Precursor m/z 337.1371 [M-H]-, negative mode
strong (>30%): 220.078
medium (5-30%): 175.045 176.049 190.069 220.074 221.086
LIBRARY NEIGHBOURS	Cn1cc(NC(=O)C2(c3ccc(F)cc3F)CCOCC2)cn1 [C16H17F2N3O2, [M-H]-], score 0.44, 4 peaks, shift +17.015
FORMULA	C17H20F2N2O3
PRECURSOR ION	C17H19F2N2O3-
GROUPS	amide; benzene ring; aryl fluoride
NAME	N-(1-acetylazetidin-3-yl)-4-(2,4-difluorophenyl)oxane-4-carboxamide
SMILES	CC(=O)N1CC(NC(=O)C2(c3ccc(F)cc3F)CCOCC2)C1
INSTRUMENT	Bruker timsTOF Pro 2
COLLISION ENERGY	40 eV
CCS	176.7
